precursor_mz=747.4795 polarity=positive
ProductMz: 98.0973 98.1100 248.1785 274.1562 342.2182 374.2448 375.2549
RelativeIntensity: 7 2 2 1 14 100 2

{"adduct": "[2M+H]+", "formula": "C21H31N3O3", "rdbe": "8", "groups": "amide; methoxy; tertiary amine; benzene ring; piperidine", "smiles": "C1CC(CC(=O)Nc2ccc(C)c(NC(=O)CN3CCCCC3)c2)(OC)C1", "instrument": "Bruker timsTOF Pro 2", "collision_energy": "20/40/60 eV combined", "ccs": "275.8"}
